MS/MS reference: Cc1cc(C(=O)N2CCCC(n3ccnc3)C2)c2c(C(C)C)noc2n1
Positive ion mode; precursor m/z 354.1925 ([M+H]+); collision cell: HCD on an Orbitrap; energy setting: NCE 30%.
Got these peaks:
203.0816 100
286.1553 69
244.1083 25
354.1925 10
312.1456 5
190.0611 5
69.0447 4
179.0453 3
178.0613 2
